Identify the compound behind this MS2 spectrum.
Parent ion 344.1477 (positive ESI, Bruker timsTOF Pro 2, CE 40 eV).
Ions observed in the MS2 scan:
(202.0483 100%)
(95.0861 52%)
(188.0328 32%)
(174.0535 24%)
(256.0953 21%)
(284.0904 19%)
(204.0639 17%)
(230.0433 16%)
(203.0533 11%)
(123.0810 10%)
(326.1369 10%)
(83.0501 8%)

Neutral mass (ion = [M+H]+): 344.1477 - 1.0073 = 343.1404 Da.
Candidates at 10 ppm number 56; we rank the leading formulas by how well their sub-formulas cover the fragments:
C12H18FN7O4 0.0 ppm, 100%
C17H20F3NO3 +2.6 ppm, 100%
C15H17N7O3 +3.3 ppm, 100%
Both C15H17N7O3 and C17H20F3NO3 rationalize the MS/MS pattern to the same extent, and the correct formula is C17H20F3NO3 (+2.6 ppm, RDBE 7).
Subformula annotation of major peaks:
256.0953 C13H13F3NO+, loss of C4H8O2
202.0483 C9H7F3NO+, loss of C8H14O2
188.0328 C8H5F3NO+, loss of C9H16O2
174.0535 C8H7F3N+, loss of C9H14O3
95.0861 C7H11+, loss of C10H10F3NO3
Cleavage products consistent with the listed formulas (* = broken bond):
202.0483 *N1CCOc2ccc(C(F)(F)F)cc21
So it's CC1CC(C(=O)N2CCOc3ccc(C(F)(F)F)cc32)CC(C)O1, which fits C17H20F3NO3.
